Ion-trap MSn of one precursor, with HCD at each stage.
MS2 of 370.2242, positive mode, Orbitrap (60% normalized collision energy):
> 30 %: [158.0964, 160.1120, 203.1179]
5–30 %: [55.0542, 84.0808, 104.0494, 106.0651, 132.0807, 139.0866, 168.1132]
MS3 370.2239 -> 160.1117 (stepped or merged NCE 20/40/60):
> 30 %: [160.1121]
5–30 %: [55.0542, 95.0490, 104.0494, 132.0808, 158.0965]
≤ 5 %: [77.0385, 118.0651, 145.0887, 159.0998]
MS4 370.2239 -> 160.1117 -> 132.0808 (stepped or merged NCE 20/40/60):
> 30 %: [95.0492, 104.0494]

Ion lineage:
C20H28N5O2+ -(C9H14N4O2)-> C11H14N+ -(C2H4)-> C9H10N+
{"adduct": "[M+H]+", "formula": "C20H27N5O2", "smiles": "Cc1noc(C2CCCN(C(=O)NCC3CCN(c4ccccc4)C3)C2)n1"}
